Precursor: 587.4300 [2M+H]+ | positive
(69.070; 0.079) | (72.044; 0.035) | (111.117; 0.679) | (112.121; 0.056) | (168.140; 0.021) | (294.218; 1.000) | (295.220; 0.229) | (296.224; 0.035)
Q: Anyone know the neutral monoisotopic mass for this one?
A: 293.2103
Q: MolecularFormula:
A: C16H27N3O2
Q: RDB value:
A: 5
Q: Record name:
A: 1-(1-cyclohexylethyl)-3-(3-ethyl-5-methyl-1,2-oxazol-4-yl)-1-methylurea
Q: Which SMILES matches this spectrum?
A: CCc1noc(C)c1NC(=O)N(C)C(C)C1CCCCC1
Q: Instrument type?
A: Bruker timsTOF Pro 2
Q: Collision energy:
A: 20/40/60 eV combined
Q: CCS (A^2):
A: 241.1
